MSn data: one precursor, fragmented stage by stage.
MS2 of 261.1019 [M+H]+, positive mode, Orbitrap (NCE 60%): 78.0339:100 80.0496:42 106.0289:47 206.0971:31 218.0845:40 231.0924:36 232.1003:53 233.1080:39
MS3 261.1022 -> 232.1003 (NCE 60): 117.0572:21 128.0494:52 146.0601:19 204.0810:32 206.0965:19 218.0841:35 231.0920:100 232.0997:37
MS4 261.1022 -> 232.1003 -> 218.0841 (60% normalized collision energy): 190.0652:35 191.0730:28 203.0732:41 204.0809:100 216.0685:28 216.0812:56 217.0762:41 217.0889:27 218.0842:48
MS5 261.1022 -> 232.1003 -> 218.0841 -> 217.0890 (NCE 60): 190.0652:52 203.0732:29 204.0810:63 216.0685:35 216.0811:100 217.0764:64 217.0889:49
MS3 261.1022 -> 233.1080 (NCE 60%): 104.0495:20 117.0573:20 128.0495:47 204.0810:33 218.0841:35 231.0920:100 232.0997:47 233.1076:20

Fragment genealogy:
C17H13N2O+ -(CHO)-> C16H12N2+ -(CH2)-> C15H10N2+
C17H13N2O+ -(CO)-> C16H13N2+
{"formula": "C17H12N2O", "class": "Organoheterocyclic compounds / Quinolines and derivatives", "smiles": "O=C(C=Cc1ccc2ccccc2n1)c1ccncc1"}
